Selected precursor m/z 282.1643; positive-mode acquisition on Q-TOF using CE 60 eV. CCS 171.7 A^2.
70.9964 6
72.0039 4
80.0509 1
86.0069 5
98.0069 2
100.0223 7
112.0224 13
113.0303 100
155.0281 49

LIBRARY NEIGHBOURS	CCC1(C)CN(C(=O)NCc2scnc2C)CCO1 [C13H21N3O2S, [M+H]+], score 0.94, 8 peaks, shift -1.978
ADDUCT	[M+H]+
NEUTRAL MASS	281.1562
CANDIDATE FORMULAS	C12H28NO2PS (-2.9 ppm), C14H23N3OS (+3.0 ppm), C19H20FN (-3.4 ppm), C11H21F2N3O3 (+6.8 ppm), C7H20FN9S (+8.5 ppm); 15 CHNOPSFCl formulas within 10 ppm
FORMULA	C14H23N3OS
PRECURSOR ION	C14H24N3OS+
FRAGMENTS	155.0281 C6H7N2OS+, 113.0303 C5H7NS+, 112.0224 C5H6NS+
GROUPS	urea, thiazole
SMILES	Cc1ncc(CNC(=O)N(C2CC2)C(C)C(C)C)s1
